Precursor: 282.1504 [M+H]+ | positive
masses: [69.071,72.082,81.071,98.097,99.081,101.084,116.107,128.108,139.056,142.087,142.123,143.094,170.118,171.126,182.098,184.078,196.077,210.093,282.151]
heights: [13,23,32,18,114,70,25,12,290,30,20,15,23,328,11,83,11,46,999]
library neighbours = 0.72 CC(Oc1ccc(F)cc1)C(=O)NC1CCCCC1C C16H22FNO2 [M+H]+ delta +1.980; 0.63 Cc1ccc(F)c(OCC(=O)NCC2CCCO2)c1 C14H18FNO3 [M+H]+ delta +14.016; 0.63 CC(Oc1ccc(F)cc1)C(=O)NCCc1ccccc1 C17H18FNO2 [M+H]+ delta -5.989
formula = C15H20FNO3
fragments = 210.093 C11H13FNO2+, 184.078 C9H11FNO2+, 171.126 C9H17NO2+, 142.087 C7H12NO2+, 139.056 C8H8FO+, 101.084 C5H11NO+, 99.081 C6H11O+, 81.071 C6H9+
rdbe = 6
smiles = CC(Oc1cccc(F)c1)C(=O)NC(C)C1CCOC1
instrument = Bruker timsTOF Pro 2
collision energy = 20 eV
ccs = 165.7
